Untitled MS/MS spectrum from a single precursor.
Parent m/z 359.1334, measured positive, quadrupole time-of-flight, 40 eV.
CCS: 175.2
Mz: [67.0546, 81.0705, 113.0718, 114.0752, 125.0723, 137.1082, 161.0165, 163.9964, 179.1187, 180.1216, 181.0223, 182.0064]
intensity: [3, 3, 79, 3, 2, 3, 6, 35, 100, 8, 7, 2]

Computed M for [M+H]+: 359.1334 - 1.0073 = 358.1261
Even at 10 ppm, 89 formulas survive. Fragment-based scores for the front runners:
C10H15FN10O4 -0.1 ppm, 99%
C12H18F4N4O4 -0.8 ppm, 99%
C15H17F3N4O3 +2.4 ppm, 99%
C13H14N10O3 +3.0 ppm, 99%
Fragment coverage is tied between C15H17F3N4O3 and C13H14N10O3; the assignment is C15H17F3N4O3 (+2.4 ppm, RDBE 8).
Peak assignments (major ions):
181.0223 C5H4F3N2O2+, loss of C10H14N2O
163.9964 C5HF3NO2+, loss of C10H17N3O
113.0718 C5H9N2O+, loss of C10H9F3N2O2
Result: N-[(1S,3R)-3-[(5-ethyl-1,3,4-oxadiazol-2-yl)methyl]cyclopentyl]-5-(trifluoromethyl)-1,3-oxazole-4-carboxamide | C15H17F3N4O3 | CCc1nnc(CC2CCC(NC(=O)c3ncoc3C(F)(F)F)C2)o1
